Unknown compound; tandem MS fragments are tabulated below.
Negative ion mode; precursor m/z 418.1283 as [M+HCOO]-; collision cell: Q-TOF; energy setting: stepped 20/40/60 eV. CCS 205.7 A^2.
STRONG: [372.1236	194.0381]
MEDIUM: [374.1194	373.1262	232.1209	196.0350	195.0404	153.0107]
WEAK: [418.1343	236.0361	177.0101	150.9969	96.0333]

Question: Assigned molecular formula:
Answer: C18H20ClN5O2
Question: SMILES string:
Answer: CC(NC(=O)NC(C)c1nnc2n1CCC2)c1cc2cc(Cl)ccc2o1
